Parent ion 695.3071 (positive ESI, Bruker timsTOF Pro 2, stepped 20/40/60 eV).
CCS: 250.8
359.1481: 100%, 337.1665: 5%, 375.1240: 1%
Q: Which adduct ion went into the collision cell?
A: [2M+Na]+
Q: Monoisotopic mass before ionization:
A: 336.1586
Q: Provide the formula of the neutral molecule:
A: C19H20N4O2
Q: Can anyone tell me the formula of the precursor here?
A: C38H40N8NaO4+
Q: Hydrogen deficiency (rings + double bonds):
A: 12
